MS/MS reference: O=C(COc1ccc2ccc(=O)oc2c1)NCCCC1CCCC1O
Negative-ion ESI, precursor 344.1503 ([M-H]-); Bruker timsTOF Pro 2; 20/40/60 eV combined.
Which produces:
s above 30% of base peak: 160.041,286.145 [C17H20NO3-],161.025 [C9H5O3-],75.009 | m 5-30%: 175.040 [C10H7O3-],132.045 | w below 5%: 284.128 [C17H18NO3-],344.149 [C19H22NO5-],268.132 [C17H18NO2-]
